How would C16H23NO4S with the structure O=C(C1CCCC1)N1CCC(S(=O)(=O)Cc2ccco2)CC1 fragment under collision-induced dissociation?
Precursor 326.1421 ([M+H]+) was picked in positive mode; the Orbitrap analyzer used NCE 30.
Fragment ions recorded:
{"msms": {"326.1402": 3, "230.0846": [46, "C10H16NO3S+"], "97.0645": [9, "C6H9O+"], "82.0649": [2, "C5H8N+"], "81.0333": [100, "C5H5O+"], "69.0696": [38, "C5H9+"]}}
